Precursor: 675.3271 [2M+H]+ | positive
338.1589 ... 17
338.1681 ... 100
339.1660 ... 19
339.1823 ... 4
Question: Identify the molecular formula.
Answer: C20H20FN3O
Question: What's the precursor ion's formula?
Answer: C40H41F2N6O2+
Question: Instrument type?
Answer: Bruker timsTOF Pro 2
Question: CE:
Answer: 40 eV
Question: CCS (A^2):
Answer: 269.4
